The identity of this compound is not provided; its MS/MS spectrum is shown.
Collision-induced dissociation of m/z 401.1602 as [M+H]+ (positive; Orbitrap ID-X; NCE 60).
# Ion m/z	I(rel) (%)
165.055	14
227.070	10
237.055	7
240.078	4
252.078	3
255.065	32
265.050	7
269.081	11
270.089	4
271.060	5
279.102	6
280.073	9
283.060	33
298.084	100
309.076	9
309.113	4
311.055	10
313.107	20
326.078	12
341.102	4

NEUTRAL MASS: 400.1522
FRAGMENTS: 298.084 C17H14O5+, 283.060 C16H11O5+, 255.065 C15H11O4+
FORMULA: C22H24O7
RDBE: 11
CLASS: Tannins
NP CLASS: Shikimates and Phenylpropanoids > Lignans > Dibenzocyclooctadienes lignans
NAME: Heteroclitin G
SMILES: C1=C2CC(C)C3(C)C(O)c4cc5c(c(OC)c4C23C(=O)C(OC)=C1OC)OCO5
